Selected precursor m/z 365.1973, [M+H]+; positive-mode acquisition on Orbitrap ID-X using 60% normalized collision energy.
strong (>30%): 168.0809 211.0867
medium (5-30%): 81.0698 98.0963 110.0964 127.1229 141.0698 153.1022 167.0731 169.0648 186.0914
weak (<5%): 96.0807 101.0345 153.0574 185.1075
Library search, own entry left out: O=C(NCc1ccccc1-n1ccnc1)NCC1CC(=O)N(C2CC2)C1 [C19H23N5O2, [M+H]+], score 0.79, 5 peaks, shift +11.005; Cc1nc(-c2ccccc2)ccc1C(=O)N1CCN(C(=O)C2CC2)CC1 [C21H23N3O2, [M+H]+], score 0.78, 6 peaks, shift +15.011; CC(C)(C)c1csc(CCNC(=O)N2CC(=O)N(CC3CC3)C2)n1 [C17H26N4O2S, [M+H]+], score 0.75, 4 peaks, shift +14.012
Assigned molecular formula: C21H24N4O2
Structure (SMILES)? C1CCC2C(C1)NC(=O)CN2C(=O)Nc1ccc(-c2ccccc2)c(C)n1
